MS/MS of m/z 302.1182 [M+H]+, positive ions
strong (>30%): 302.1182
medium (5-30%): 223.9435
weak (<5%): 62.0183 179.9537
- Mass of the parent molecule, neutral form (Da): 301.1114
- Molecular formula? C17H16FNO3
- MS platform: Orbitrap ID-X
- Which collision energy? NCE 20
